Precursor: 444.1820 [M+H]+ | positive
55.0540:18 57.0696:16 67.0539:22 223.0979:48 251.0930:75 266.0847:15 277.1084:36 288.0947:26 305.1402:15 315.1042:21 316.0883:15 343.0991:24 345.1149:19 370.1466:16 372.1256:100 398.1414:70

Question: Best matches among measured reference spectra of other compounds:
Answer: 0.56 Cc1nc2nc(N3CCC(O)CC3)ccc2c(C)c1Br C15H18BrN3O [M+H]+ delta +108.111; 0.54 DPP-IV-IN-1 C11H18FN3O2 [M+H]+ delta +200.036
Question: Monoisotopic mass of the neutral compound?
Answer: 443.1758
Question: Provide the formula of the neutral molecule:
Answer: C25H22FN5O2
Question: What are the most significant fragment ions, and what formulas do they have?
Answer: 398.1414 C23H17FN5O+; 372.1256 C21H15FN5O+; 277.1084 C16H13N4O+; 251.0930 C14H11N4O+; 223.0979 C13H11N4+
Question: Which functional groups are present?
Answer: lactam, alcohol, benzene ring, piperidine, pyrazole, pyrimidine, aryl fluoride
Question: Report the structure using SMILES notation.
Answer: O=C1Cc2cc(-c3c(-c4ccc(F)cc4)nn4c(N5CCC(O)CC5)nccc34)ccc2N1
Question: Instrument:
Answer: Orbitrap ID-X
Question: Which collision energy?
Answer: NCE 60
